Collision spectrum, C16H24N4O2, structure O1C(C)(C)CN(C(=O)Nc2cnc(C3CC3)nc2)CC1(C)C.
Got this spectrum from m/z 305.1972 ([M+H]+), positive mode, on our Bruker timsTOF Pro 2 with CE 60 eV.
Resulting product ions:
major (30-100%):
134.0352 [C6H4N3O+],162.0665 [C8H8N3O+],106.0409 [C5H4N3+]
moderate (5-30%):
79.0296 [C4H3N2+],107.0607 [C6H7N2+],107.0243 [C5H3N2O+],135.0450 [C8H7O2+],80.0501 [C5H6N+],122.0353 [C5H4N3O+]
minor (0-5%):
152.0458,117.0451 [C7H5N2+],160.0513 [C8H6N3O+],92.0499 [C6H6N+],134.0719 [C7H8N3+],119.0607 [C7H7N2+],146.0355 [C7H4N3O+],95.0247
